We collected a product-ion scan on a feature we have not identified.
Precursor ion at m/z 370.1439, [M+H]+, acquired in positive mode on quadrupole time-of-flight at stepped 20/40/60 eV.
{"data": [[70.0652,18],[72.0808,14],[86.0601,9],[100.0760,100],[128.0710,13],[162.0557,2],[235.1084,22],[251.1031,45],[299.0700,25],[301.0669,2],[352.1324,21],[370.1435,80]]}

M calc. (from [M+H]+): 370.1439 - 1.0073 = 369.1366 Da
formula_candidates=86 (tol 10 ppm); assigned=C16H23N3O5S; error=+2.1 ppm; rdbe=7
Observed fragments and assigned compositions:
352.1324 C16H22N3O4S+, loss of water (H2O)
299.0700 C12H15N2O5S+, loss of pyrrolidine (C4H9N)
235.1084 C12H15N2O3+, loss of C4H9NO2S
128.0710 C6H10NO2+, loss of C10H14N2O3S
100.0760 C5H10NO+, loss of C11H14N2O4S; methylene-morpholinium
86.0601 C4H8NO+, loss of C12H16N2O4S
72.0808 C4H10N+, loss of C12H14N2O5S
70.0652 C4H8N+, loss of C12H16N2O5S; pyrrolinium (proline/pyrrolidine immonium)
Annotation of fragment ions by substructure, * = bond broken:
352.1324 *c1ccc(S(=O)(=O)N2CCCC2)cc1NC(=O)C1CN(C)CCO1
299.0700 *S(=O)(=O)c1ccc(O)c(NC(=O)C2CN(C)CCO2)c1
235.1084 *c1ccc(O)c(NC(=O)C2CN(C)CCO2)c1
128.0710 *C(=O)C1CN(C)CCO1
Solution: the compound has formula C16H23N3O5S and SMILES CN1CCOC(C(=O)Nc2cc(S(=O)(=O)N3CCCC3)ccc2O)C1.
